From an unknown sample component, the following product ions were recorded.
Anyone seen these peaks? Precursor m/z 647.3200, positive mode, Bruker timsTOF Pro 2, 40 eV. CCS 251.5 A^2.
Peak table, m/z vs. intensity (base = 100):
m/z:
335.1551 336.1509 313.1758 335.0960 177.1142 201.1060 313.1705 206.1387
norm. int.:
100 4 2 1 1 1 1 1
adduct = [2M+Na]+
formula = C16H22F2N2O2
smiles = C(C)(C)C(Oc1ccc(F)cc1F)C(=O)N1CCC(CN)C1
